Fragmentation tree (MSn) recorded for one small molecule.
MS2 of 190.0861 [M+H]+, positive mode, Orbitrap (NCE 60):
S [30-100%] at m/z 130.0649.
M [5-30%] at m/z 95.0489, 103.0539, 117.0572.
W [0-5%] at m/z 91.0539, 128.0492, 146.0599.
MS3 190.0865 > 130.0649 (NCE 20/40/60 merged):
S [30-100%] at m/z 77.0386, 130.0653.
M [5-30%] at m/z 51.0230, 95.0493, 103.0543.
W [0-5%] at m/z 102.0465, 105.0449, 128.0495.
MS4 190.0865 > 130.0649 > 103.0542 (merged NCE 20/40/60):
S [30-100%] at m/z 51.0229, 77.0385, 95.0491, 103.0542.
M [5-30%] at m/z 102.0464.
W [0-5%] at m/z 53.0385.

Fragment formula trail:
C11H12NO2+ -(C2H4O2)-> C9H8N+ -(CHN)-> C8H7+
{"formula": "C11H11NO2", "smiles": "O=C(O)CCn1ccc2ccccc21", "name": "3-(1H-indol-1-yl)propanoic acid"}
